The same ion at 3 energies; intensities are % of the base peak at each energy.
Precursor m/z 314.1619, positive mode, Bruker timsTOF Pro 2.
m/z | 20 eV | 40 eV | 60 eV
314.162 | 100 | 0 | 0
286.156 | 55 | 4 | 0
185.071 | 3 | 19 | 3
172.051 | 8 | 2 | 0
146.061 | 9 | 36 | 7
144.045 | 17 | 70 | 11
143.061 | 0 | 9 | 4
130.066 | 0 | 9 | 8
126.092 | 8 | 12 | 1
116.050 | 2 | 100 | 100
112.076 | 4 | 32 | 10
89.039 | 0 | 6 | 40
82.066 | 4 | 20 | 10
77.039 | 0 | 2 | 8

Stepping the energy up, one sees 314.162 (C16H20N5O2+) lose its lead to 116.050 (C8H6N+).
What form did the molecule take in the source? [M+H]+
What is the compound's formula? C16H19N5O2
Identify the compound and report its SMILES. CN1CCOC2CN(C(=O)c3ccccc3-n3ccnn3)CC21
Proper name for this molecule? 1-{2-[(4aS,7aR)-4-methyl-octahydropyrrolo[3,4-b][1,4]oxazine-6-carbonyl]phenyl}-1H-1,2,3-triazole
